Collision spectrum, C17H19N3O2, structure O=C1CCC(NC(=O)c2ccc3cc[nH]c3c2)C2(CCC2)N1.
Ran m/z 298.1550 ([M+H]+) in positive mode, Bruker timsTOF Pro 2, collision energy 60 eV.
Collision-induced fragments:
strong (>30%): 116.050
medium (5-30%): 89.039 144.045
